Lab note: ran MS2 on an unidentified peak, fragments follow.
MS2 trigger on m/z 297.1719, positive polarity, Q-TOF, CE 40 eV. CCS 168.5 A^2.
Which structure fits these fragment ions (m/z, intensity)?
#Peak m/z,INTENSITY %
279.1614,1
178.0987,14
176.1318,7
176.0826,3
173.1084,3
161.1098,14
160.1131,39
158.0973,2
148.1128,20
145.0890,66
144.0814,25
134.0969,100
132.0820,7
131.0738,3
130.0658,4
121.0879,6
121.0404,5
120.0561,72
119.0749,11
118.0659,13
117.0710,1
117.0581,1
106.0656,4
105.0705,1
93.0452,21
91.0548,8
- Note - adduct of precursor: [M+H]+
- What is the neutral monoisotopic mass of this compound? 296.1637
- Composition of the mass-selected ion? C17H21N4O+
- Key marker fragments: 91.0548 = benzyl/tropylium
- Give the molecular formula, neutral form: C17H20N4O
- Note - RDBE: 10
- functional_groups: amide, aniline nitrogen, benzene ring
- Tentative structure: Cc1cnc(C(=O)N2Cc3ccccc3N(C)CC2C)cn1
